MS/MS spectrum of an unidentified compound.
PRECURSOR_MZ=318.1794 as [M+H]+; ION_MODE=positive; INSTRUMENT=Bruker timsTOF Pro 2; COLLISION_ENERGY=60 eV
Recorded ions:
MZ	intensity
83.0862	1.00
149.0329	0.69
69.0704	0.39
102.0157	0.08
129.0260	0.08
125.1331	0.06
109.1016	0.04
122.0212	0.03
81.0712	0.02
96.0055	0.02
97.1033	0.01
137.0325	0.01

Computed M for [M+H]+: 318.1794 - 1.0073 = 317.1721
23 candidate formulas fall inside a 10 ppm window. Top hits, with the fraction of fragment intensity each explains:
C15H22F3N3O +2.0 ppm, 97%
C13H19N9O +2.7 ppm, 92%
C13H27N5S2 +4.2 ppm, 90%
C18H21F2N3 +5.6 ppm, 68%
C12H23N5O5 +7.0 ppm, 92%
Scoring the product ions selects C15H22F3N3O (mass error +2.0 ppm, RDBE 5).
Identify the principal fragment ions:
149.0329 C5H4F3N2+, loss of C10H19NO
129.0260 C5H3F2N2+, loss of C10H20FNO
125.1331 C9H17+, loss of C6H6F3N3O
109.1016 C8H13+, loss of C7H10F3N3O
83.0862 C6H11+, loss of C9H12F3N3O
69.0704 C5H9+, loss of C10H14F3N3O
Taken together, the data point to CC1CCC(C)(C(=O)NCc2nc(C(F)(F)F)c[nH]2)C1(C)C (C15H22F3N3O).
